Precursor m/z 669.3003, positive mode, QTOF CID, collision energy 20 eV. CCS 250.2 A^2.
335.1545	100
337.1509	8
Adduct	[2M+H]+
Formula	C16H22N4O2S
